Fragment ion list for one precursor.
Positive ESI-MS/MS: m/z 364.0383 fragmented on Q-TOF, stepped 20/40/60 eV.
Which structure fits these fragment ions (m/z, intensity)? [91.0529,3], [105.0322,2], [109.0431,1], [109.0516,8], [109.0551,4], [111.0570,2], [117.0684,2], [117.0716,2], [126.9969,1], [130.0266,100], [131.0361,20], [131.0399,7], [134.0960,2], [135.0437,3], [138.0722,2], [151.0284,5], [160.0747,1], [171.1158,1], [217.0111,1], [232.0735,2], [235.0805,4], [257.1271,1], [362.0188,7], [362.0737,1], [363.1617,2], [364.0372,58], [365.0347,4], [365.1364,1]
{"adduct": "[M+Na]+", "precursor_ion": "C15H16ClNNaO4S+", "fragments": "130.0266 C6H5NNaO+", "formula": "C15H16ClNO4S", "rdbe": "8", "smiles": "CCCOc1cc(S(=O)(=O)Nc2ccccc2O)ccc1Cl"}
